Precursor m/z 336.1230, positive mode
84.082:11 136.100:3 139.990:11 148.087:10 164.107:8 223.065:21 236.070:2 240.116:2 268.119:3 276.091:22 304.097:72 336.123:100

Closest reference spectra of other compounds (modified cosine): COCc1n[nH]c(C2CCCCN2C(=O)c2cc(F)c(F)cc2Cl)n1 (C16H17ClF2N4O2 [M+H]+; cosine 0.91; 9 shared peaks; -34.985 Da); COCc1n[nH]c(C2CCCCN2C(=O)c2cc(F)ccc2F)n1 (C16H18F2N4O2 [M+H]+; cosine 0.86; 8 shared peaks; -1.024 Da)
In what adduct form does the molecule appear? [M+H]+
Possible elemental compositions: C13H17N7O2S (-2.1 ppm), C15H18ClN5O2 (+2.4 ppm), C15H26ClNOS2 (+3.8 ppm), C12H22Cl2F3N3 (+4.3 ppm), C11H24Cl2FN3O3 (-6.4 ppm); 68 CHNOPSFCl formulas within 10 ppm
Deduce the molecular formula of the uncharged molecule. C15H18ClN5O2
Fragment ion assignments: 304.097 C14H15ClN5O+; 223.065 C11H12ClN2O+; 148.087 C8H10N3+; 139.990 C6H3ClNO+; 84.082 C5H10N+
Neutral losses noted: CH4O (methanol) to 304.097
What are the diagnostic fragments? 84.082 = tetrahydropyridinium (piperidine type)
Candidate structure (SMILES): COCc1n[nH]c(C2CCCCN2C(=O)c2ccncc2Cl)n1
Instrument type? Bruker timsTOF Pro 2
Which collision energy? 20 eV
Collision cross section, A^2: 175.8
